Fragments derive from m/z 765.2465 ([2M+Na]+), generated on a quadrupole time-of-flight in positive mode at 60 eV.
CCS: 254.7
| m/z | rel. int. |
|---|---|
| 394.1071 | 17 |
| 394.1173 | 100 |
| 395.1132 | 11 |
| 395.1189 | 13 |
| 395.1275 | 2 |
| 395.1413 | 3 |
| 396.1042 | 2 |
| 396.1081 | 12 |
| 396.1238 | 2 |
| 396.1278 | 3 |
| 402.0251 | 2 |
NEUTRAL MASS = 371.1279
FORMULA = C17H20F3N3OS
